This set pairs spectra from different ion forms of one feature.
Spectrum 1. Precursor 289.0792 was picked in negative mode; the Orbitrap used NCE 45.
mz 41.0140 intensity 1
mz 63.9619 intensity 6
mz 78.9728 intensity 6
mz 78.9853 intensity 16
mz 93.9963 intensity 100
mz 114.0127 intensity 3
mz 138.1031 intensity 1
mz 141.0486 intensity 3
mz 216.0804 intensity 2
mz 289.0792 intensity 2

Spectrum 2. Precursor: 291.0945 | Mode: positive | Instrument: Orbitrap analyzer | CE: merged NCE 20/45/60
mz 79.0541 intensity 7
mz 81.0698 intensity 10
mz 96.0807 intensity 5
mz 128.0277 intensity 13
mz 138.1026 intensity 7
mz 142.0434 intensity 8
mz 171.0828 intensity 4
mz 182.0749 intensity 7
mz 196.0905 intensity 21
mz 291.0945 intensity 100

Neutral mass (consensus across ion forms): 290.0865 from 289.0792 as [M-H]-; 290.0872 from 291.0945 as [M+H]+
Composition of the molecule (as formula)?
C10H18N4O2S2
Assign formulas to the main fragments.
from the [M-H]- precursor, 114.0127 C3H4N3S-; 93.9963 CH4NO2S-; 78.9853 CH3O2S-; 78.9728 HNO2S-; 63.9619 O2S-
Predicted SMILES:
Cc1nsc(N2CCCCC2CNS(C)(=O)=O)n1
